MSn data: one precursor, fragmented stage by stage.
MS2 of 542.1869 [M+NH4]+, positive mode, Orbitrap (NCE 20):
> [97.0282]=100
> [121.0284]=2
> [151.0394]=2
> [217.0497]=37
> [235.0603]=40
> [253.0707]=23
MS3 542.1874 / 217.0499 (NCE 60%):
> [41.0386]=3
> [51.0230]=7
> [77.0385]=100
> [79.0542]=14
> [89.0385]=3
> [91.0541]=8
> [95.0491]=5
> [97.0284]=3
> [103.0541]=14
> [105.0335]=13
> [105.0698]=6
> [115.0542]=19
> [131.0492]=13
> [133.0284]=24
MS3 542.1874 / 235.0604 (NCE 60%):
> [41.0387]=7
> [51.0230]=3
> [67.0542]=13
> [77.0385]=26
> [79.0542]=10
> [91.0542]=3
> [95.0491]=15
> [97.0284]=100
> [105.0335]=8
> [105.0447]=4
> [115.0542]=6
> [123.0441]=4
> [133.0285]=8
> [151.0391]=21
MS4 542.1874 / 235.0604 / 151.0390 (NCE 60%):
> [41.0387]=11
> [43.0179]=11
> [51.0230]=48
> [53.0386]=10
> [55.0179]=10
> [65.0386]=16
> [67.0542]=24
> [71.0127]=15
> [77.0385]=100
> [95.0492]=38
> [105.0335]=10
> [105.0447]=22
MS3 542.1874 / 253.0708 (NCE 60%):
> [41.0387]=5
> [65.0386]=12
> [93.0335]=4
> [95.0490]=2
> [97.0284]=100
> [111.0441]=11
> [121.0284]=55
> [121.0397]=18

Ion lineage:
C24H32NO13+, minus C12H23NO9 gives C12H9O4+
C24H32NO13+, minus C12H21NO8 gives C12H11O5+, minus C4H4O2 gives C8H7O3+
C24H32NO13+, minus C12H19NO7 gives C12H13O6+
What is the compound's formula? C24H28O13
Biosynthetic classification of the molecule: Terpenoids; Meroterpenoids; Meromonoterpenoids
Candidate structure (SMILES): O=C(OCC1(O)COC(OC2C(Oc3ccc(O)cc3)OC(CO)C(O)C2O)C1O)c1ccc(O)cc1
Organisms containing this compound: Myrsine seguinii
